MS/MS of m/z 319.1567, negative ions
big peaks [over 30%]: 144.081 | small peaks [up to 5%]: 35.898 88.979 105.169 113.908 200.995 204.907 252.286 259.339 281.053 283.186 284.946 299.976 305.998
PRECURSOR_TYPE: [M-H]-. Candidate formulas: C13H25ClF4N2 (-0.8 ppm), C19H20N4O (+0.8 ppm), C12H17FN10 (+5.6 ppm), C8H22F2N6O5 (+6.3 ppm), C13H24F4O4 (+9.1 ppm); 31 CHNOPSFCl formulas within 10 ppm. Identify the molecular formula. C19H20N4O. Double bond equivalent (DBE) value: 12. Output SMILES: CCc1cccc2[nH]c(C(=O)NC3CN(c4ccccn4)C3)cc12. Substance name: 4-ethyl-N-[1-(pyridin-2-yl)azetidin-3-yl]-1H-indole-2-carboxamide. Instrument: Bruker timsTOF Pro 2. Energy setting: 40 eV. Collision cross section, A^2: 209.3.
